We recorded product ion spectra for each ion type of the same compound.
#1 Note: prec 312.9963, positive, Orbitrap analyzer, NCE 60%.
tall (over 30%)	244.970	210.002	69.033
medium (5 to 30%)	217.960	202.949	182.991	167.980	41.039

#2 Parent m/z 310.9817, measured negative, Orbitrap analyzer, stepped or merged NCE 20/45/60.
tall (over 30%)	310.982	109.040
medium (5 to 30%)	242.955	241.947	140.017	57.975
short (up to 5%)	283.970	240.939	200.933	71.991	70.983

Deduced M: 311.9890 from 312.9963 as [M+H]+; 311.9890 from 310.9817 as [M-H]-.
1. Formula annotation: C13H10Cl2N2OS
2. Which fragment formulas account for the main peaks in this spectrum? from the [M+H]+ precursor, 244.970 C9H7Cl2N2S+; 69.033 C4H5O+; 41.039 C3H5+
3. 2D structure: O=C(Nc1nc(-c2ccc(Cl)c(Cl)c2)cs1)C1CC1
